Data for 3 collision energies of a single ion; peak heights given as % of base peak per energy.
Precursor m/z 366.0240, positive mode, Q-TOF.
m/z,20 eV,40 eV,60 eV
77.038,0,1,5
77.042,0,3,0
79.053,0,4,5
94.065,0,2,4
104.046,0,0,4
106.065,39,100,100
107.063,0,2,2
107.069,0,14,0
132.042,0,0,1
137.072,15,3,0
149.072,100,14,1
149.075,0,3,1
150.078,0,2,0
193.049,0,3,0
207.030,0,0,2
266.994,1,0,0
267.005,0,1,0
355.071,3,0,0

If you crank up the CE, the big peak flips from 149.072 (C8H9N2O+) to 106.065 (C7H8N+).
adduct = [M+H]+
fragments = 149.072 C8H9N2O+; 106.065 C7H8N+
formula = C15H13BrFN3O2
smiles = NC(=O)Nc1ccc(CNC(=O)c2cc(F)ccc2Br)cc1
